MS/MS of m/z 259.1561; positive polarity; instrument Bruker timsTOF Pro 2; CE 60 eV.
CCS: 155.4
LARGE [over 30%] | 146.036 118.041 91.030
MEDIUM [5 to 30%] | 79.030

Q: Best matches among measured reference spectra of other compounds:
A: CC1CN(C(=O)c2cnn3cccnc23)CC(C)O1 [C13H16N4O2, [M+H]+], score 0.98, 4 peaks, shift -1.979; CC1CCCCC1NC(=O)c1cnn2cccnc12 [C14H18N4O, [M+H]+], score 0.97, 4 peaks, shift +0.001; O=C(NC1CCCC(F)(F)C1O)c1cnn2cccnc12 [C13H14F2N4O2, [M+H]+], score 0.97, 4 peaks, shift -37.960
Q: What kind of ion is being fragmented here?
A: [M+H]+
Q: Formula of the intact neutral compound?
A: C14H18N4O
Q: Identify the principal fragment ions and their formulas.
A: 146.036 C7H4N3O+; 118.041 C6H4N3+
Q: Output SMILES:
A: CC(C)C1CCCN1C(=O)c1cnn2cccnc12
Q: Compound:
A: 2-(propan-2-yl)-1-{pyrazolo[1,5-a]pyrimidine-3-carbonyl}pyrrolidine
